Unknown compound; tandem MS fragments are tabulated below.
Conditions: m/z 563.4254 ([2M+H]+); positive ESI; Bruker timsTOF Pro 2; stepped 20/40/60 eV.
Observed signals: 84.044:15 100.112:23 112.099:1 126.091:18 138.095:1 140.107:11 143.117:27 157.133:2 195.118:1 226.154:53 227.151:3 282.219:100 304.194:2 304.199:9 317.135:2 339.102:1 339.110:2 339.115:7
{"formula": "C15H27N3O2", "smiles": "C=C(C)CN(CC)C(=O)NC1CC(=O)N(C(C)(C)C)C1"}
